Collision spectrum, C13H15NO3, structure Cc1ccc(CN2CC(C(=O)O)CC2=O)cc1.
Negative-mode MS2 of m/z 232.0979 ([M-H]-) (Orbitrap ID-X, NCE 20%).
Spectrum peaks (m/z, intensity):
mz,intensity
116.050,23
118.066,95
188.107,216
202.087,40
232.097,999
